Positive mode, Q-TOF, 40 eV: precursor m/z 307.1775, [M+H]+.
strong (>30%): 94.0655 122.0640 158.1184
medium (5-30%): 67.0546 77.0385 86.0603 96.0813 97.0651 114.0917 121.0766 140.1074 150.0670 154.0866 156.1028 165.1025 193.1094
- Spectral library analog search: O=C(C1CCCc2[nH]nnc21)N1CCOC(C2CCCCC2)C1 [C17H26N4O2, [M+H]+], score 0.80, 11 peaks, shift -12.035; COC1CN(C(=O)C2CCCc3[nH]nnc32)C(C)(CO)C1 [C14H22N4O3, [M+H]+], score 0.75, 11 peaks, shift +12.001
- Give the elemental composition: C15H22N4O3
- Which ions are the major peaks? 158.1184 C8H16NO2+, 150.0670 C7H8N3O+, 140.1074 C8H14NO+, 114.0917 C6H12NO+, 97.0651 C6H9O+, 96.0813 C6H10N+, 94.0655 C6H8N+, 86.0603 C4H8NO+
- Which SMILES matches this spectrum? O=C(C1CCCc2[nH]nnc21)N1CCOCC1C1CCCO1
- Name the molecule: 4-[3-(oxolan-2-yl)morpholine-4-carbonyl]-4,5,6,7-tetrahydro-1H-1,2,3-benzotriazole
